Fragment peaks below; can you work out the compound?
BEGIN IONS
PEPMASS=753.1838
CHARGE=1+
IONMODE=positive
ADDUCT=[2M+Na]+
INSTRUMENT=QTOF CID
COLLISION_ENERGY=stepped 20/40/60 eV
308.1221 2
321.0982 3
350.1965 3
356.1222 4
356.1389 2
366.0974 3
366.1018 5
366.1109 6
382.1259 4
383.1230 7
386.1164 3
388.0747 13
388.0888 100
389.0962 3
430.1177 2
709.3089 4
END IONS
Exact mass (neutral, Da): 365.0987
Precursor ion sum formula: C34H28F6N6NaO6+
Top-ranked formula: C17H14F3N3O3
Ring/double-bond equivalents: 11
Structure, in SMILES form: CC(NC(=O)c1ccc(OC(F)(F)F)cc1)c1ccc2[nH]c(=O)[nH]c2c1
